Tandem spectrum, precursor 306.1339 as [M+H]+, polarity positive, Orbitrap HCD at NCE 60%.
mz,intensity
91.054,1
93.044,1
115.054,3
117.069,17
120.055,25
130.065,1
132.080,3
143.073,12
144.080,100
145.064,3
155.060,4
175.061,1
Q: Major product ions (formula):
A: 144.080 C10H10N+; 143.073 C10H9N+; 120.055 C6H6N3+; 115.054 C9H7+
Q: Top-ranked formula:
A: C17H15N5O
Q: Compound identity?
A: N-[2-(1H-indol-3-yl)ethyl]imidazo[1,2-b]pyridazine-6-carboxamide
Q: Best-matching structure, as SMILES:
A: O=C(NCCc1c[nH]c2ccccc12)c1ccc2nccn2n1
